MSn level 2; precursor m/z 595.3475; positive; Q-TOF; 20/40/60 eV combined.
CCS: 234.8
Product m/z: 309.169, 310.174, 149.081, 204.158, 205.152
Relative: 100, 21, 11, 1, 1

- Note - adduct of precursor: [2M+Na]+
- Molecular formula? C16H22N4O
- Functional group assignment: tertiary amine, benzene ring
- Tentative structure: CN(Cc1cccc2c1OC(C)(C)C2)Cc1nncn1C
